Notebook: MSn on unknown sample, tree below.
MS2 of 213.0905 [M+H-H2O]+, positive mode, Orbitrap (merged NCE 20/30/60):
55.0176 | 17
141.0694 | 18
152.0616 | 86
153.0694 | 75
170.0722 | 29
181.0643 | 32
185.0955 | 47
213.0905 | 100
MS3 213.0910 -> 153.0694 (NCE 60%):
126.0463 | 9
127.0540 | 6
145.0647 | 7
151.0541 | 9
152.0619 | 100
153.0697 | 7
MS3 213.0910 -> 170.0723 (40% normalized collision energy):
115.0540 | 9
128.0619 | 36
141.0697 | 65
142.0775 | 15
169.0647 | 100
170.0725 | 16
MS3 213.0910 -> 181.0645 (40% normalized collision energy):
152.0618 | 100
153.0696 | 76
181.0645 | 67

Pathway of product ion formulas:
C14H13O2+ -(C2H4O2)-> C12H9+
C14H13O2+ -(C2H3O)-> C12H10O+
C14H13O2+ -(CH4O)-> C13H9O+
1. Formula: C14H14O3
2. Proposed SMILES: COC1=CC(=O)OC(C=Cc2ccccc2)C1
3. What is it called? Kawain
